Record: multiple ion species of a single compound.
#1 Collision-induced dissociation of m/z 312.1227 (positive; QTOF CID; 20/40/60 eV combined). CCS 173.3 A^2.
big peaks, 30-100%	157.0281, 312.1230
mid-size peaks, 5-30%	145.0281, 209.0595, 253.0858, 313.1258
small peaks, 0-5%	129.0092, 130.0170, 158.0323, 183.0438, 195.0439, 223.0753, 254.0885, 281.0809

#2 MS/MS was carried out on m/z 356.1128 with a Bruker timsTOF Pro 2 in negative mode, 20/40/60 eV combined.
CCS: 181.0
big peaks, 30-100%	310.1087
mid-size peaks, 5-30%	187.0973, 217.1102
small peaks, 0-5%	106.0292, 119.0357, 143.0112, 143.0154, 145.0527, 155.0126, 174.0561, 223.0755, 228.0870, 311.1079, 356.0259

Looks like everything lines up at 311.1154 from 312.1227 as [M+H]+; 311.1146 from 356.1128 as [M+HCOO]- neutral.
- Neutral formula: C13H18ClN5O2
- What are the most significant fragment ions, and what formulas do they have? from the [M+H]+ precursor, 253.0858 C11H14ClN4O+; 209.0595 C9H10ClN4+
- 2D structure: CNC(=O)C12CCOCC1CN(c1ncnc(N)c1Cl)C2
- Putative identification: (3aR,7aR)-2-(6-amino-5-chloropyrimidin-4-yl)-N-methyl-octahydropyrano[3,4-c]pyrrole-7a-carboxamide
